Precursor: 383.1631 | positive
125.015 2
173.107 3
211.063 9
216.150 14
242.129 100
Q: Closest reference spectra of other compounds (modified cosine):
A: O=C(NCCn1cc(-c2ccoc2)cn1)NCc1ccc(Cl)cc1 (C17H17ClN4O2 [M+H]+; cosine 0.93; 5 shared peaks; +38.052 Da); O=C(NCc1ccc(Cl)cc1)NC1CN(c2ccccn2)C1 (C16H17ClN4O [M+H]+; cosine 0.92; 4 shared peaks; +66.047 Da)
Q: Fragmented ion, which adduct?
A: [M+H]+
Q: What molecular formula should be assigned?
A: C21H23ClN4O
Q: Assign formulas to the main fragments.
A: 242.129 C14H16N3O+; 216.150 C13H18N3+; 211.063 C10H12ClN2O+
Q: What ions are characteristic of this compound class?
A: 125.015 = chlorobenzyl
Q: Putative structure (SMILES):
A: Cc1nn(CCNC(=O)NCc2ccc(Cl)cc2)c(C)c1-c1ccccc1
Q: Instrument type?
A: Orbitrap ID-X
Q: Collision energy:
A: NCE 30
